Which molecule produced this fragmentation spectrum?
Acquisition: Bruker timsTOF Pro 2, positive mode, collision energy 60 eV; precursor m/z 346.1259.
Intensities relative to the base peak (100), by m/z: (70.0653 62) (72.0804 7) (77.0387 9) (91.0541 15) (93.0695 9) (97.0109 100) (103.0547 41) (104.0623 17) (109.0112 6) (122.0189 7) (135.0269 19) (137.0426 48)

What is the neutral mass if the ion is [M+H]+? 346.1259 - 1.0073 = 345.1186 Da.
Elemental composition C14H23N3O3S2 (+1.6 ppm, RDBE 5), picked from 69 formulas within 10 ppm.
What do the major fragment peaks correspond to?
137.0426 C8H9S+, loss of C6H15N3O3S
135.0269 C8H7S+, loss of C6H17N3O3S
122.0189 C7H6S+, loss of C7H18N3O3S
109.0112 C6H5S+, loss of C8H19N3O3S
97.0109 C5H5S+, loss of C9H19N3O3S
72.0804 C4H10N+, loss of C10H14N2O3S2
70.0653 C4H8N+, loss of C10H16N2O3S2; pyrrolinium (proline/pyrrolidine immonium)
Bond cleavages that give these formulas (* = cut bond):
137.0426 *CCCC(*)c1cccs1
135.0269 *CCCC(*)c1cccs1
122.0189 *CCC(*)c1cccs1
109.0112 *CC(*)c1cccs1
These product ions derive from CC(C)(CNC(=O)N1CCCC1c1cccs1)NS(C)(=O)=O, molecular formula C14H23N3O3S2.
